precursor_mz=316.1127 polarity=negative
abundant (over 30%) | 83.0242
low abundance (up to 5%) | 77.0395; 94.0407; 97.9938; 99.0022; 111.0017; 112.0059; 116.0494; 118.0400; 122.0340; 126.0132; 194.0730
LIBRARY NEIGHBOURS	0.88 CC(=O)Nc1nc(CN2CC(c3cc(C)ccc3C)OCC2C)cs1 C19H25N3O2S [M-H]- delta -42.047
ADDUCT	[M-H]-
NEUTRAL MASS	317.1198
FORMULA	C16H19N3O2S
SMILES	CC(=O)Nc1nc(CNC2CCOC2c2ccccc2)cs1
INSTRUMENT	Bruker timsTOF Pro 2
COLLISION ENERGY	60 eV
CCS	175.5
